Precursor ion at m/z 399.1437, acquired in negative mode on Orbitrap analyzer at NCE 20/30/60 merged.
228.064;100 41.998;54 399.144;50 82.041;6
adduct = [M-H]-
formula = C21H19F3N4O
diagnostic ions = 41.998 = cyanate
groups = amide; benzene ring; trifluoromethyl
smiles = c1ccc(C(NC(=O)C2CC2c2ccc(C(F)(F)F)cc2)c2n[nH]c(C)n2)cc1
